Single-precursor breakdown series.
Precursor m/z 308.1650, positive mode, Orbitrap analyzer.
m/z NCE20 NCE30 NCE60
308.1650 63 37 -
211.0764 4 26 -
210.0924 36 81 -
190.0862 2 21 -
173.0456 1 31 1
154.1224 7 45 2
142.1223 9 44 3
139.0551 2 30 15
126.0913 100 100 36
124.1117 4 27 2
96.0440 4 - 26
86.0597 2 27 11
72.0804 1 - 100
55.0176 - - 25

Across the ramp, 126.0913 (C7H12NO+) is the base peak at the low end and 72.0804 (C4H10N+) at the high end.
What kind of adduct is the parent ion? [M+H]+. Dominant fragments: 211.0764 C11H12FO3+, 210.0924 C11H13FNO2+, 190.0862 C11H12NO2+, 154.1224 C9H16NO+, 142.1223 C8H16NO+, 139.0551 C8H8FO+, 126.0913 C7H12NO+, 124.1117 C8H14N+. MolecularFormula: C17H22FNO3. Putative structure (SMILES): Cc1ccc(F)c(OCC(=O)N2CCOC3CCCCC32)c1.
